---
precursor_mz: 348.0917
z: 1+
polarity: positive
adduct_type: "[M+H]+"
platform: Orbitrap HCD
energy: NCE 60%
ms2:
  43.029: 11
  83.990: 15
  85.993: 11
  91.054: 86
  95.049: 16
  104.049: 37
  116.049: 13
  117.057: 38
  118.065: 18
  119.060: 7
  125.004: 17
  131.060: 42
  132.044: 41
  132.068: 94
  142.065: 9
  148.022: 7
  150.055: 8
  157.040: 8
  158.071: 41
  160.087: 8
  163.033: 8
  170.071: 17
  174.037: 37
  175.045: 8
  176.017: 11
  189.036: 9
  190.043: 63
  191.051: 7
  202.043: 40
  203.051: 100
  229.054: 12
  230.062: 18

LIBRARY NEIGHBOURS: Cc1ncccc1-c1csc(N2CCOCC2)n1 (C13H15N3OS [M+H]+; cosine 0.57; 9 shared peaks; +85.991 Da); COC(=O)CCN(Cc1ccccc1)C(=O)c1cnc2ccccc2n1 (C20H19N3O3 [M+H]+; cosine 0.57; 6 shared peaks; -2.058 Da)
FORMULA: C18H13N5OS
PRECURSOR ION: C18H14N5OS+
SMILES: c1cccc2c(Cc3nn4c(Cc5ccccc5)nnc4s3)noc12
